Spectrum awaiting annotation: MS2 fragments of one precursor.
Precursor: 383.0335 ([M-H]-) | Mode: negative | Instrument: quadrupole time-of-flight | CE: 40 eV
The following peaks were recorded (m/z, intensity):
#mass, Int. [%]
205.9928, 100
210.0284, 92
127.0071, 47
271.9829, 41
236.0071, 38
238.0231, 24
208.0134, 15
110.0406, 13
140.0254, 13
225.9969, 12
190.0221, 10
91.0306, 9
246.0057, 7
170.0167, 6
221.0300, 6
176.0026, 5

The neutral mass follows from [M-H]- as 383.0335 + 1.0073 = 384.0408 Da.
Elemental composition C16H9ClF4N4O (+1.8 ppm, RDBE 12), picked from 226 formulas within 10 ppm.
Peak-by-peak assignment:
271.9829 C10H2ClF3N3O-, loss of C6H6FN
238.0231 C10H3F3N3O-, loss of C6H5ClFN
236.0071 C10HF3N3O-, loss of C6H7ClFN
210.0284 C9H3F3N3-, loss of C7H5ClFNO
205.9928 C9H2ClFN3-, loss of C7H6F3NO
Verdict: O=C(Nc1cccc(F)c1)c1cnn(-c2ncccc2Cl)c1C(F)(F)F (formula C16H9ClF4N4O).
